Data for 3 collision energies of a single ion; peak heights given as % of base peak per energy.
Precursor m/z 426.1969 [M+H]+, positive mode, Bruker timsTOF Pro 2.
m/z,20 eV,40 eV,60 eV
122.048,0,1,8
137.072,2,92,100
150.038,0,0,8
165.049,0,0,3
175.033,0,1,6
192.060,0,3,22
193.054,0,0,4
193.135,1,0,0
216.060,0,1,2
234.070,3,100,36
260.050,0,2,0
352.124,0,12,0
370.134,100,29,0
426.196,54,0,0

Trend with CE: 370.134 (C18H20N5O2S+) dominant early, 137.072 (C7H9N2O+) dominant late.
Question: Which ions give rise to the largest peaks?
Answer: 370.134 C18H20N5O2S+, 352.124 C18H18N5OS+, 234.070 C11H12N3OS+, 192.060 C9H10N3S+, 137.072 C7H9N2O+
Question: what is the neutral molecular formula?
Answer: C22H27N5O2S
Question: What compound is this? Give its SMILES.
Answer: c1c(C(=O)Nc2nc(-c3ccc(NC(C)=O)cc3)cs2)nn(C(C)(C)C)c1C(C)C
Question: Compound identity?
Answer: 1-tert-butyl-N-[4-(4-acetamidophenyl)-1,3-thiazol-2-yl]-5-(propan-2-yl)-1H-pyrazole-3-carboxamide
